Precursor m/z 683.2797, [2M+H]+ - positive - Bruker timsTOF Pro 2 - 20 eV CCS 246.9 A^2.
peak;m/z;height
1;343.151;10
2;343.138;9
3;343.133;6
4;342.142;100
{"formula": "C16H18F3N3O2", "fragments": "342.142 C16H19F3N3O2+"}
